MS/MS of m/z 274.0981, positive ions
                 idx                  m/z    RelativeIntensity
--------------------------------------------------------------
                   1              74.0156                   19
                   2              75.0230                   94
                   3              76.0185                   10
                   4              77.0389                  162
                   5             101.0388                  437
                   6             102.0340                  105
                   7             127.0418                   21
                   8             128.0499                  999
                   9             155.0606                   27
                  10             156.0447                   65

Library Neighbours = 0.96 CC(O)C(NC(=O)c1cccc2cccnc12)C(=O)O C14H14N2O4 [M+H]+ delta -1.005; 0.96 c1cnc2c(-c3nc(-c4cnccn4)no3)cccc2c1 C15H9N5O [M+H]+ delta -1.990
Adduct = [M+H]+
Formula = C17H11N3O
Precursor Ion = C17H12N3O+
Diagnostic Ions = 77.0389 = phenyl
Smiles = N#Cc1cccc(NC(=O)c2cccc3cccnc23)c1
Instrument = Bruker timsTOF Pro 2
Collision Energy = 60 eV
Ccs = 167.9
